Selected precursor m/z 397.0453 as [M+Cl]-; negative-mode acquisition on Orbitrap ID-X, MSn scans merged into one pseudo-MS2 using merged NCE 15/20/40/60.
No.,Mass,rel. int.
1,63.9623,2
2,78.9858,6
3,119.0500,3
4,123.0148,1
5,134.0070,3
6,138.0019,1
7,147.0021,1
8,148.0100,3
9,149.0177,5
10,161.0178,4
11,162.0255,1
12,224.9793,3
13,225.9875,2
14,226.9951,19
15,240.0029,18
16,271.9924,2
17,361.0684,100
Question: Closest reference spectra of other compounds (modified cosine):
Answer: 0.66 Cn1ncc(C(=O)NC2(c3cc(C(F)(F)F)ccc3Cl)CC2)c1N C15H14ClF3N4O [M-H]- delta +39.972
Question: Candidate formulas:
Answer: C17H18N2O3S2 (0.0 ppm), C22H15FO2S (-4.9 ppm), C18H6N10 (-4.9 ppm); 71 CHNOPSFCl formulas within 5 ppm
Question: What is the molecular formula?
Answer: C17H18N2O3S2
Question: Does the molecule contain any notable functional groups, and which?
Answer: sulfone; methoxy; benzene ring; thiazole
Question: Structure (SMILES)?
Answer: COc1ccc(CCNc2nc3c(S(C)(=O)=O)cccc3s2)cc1
Question: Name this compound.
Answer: 4-methanesulfonyl-N-[2-(4-methoxyphenyl)ethyl]-1,3-benzothiazol-2-amine
